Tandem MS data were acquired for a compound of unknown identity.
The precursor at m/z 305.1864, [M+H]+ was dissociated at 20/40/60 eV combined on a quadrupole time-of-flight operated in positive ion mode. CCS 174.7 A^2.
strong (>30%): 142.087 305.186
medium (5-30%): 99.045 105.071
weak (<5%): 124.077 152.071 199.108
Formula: C17H24N2O3
Smiles: Cc1ccccc1CN(C)C(=O)CN1CCCC(C(=O)O)C1
